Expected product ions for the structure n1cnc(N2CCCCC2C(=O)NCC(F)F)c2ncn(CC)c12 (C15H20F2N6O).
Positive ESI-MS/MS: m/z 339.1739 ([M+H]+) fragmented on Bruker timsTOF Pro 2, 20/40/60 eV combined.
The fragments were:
1) 147.0675 : 3
2) 148.0683 : 3
3) 174.0785 : 17
4) 175.0870 : 2
5) 176.0950 : 4
6) 202.1094 : 40
7) 230.1414 : 100
8) 258.1363 : 58 <C13H16N5O+>
9) 339.1748 : 21 <C15H21F2N6O+>
CCS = 175.5
